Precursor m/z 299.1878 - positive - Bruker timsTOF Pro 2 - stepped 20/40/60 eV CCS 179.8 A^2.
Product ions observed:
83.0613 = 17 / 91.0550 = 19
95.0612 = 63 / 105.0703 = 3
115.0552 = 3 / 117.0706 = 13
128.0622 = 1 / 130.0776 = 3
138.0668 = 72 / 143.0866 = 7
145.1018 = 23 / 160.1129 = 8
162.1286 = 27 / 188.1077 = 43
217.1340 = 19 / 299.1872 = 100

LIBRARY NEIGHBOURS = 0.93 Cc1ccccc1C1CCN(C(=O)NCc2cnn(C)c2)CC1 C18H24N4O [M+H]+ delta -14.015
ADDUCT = [M+H]+
FORMULA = C17H22N4O
PRECURSOR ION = C17H23N4O+
FRAGMENTS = 217.1340 C13H17N2O+, 188.1077 C12H14NO+, 162.1286 C11H16N+, 145.1018 C11H13+, 138.0668 C6H8N3O+, 95.0612 C5H7N2+, 91.0550 C7H7+, 83.0613 C4H7N2+
DIAGNOSTIC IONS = 91.0550 = benzyl/tropylium
SMILES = Cn1nccc1CNC(=O)N1CCC(Cc2ccccc2)C1
NAME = 3-benzyl-N-[(1-methyl-1H-pyrazol-5-yl)methyl]pyrrolidine-1-carboxamide
